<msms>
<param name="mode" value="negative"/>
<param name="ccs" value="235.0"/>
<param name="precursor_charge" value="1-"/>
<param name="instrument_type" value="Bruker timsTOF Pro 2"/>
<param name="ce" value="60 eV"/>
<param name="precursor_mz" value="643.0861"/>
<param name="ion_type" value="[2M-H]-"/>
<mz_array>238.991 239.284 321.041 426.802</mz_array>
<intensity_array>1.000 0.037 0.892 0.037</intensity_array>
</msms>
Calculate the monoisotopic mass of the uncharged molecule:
322.0469
What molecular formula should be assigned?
C13H11ClN4O4
